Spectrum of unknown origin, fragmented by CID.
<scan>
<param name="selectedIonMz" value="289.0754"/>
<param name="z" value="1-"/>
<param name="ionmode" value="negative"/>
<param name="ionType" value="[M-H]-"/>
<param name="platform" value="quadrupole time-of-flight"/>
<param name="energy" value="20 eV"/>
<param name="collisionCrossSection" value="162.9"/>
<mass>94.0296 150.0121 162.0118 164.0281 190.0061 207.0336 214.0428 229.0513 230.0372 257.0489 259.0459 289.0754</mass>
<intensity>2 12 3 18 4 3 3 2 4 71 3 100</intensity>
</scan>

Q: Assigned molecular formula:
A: C15H15ClN2O2
Q: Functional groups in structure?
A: amide, methoxy, benzene ring, indole, aryl chloride, alkyne
Q: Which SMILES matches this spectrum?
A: C#CC(COC)NC(=O)Cc1c[nH]c2cccc(Cl)c12
